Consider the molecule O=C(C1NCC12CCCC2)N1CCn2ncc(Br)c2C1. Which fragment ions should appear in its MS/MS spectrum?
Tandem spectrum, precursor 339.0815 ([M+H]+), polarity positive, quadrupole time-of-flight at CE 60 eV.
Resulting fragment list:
77.0396 62 C6H5+
79.0553 98 C6H7+
81.0710 45 C6H9+
91.0550 24 C7H7+
93.0712 15 C7H9+
95.0864 27 C7H11+
109.0656 31 C7H9O+
110.0971 100 C7H12N+
120.0569 13 C6H6N3+
158.9555 27 C4H4BrN2+
172.9718 17 C5H6BrN2+
188.0828 36 C10H10N3O+
CCS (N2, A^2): 168.4
